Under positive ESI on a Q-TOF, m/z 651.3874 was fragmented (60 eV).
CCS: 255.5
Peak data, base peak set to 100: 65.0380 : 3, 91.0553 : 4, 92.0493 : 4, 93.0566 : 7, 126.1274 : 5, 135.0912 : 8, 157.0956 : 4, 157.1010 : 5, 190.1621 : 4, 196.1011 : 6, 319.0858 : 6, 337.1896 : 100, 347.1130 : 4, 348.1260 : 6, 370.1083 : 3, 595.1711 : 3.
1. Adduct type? [2M+Na]+
2. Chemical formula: C19H26N2O2
3. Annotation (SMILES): CN(C(=O)C1CCCC(=O)N1)C1CCCCC1c1ccccc1
